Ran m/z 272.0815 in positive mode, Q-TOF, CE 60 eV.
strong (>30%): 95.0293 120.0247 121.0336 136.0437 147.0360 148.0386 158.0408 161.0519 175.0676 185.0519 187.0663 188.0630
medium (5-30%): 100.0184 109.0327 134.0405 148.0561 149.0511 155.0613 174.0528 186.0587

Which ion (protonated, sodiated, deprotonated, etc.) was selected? [M+H]+
Assigned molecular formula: C12H9F4N3
Canonical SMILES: Fc1ccc2ncnc(NC3CC3C(F)(F)F)c2c1
